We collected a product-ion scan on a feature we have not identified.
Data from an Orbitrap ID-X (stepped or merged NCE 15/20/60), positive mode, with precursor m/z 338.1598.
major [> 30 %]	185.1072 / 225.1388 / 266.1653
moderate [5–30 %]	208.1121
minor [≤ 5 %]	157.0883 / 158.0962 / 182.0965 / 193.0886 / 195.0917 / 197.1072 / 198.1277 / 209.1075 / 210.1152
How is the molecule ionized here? [M+H]+. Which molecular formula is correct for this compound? C18H19N5O2. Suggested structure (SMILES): CCc1cc(N2CCC(n3cc(C(=O)O)nn3)C2)c2ccccc2n1.
